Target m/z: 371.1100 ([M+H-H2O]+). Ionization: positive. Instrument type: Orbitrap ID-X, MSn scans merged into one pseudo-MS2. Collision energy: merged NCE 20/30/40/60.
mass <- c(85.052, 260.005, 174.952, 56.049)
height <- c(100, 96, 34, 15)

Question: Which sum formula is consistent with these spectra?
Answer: C16H24N2O5S2
Question: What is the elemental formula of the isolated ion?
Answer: C16H23N2O4S2+
Question: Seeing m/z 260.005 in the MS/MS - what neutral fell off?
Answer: C7H13N
Question: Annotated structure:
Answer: CC(O)CC1CCCN1C(=O)c1sccc1S(=O)(=O)N1CCOCC1
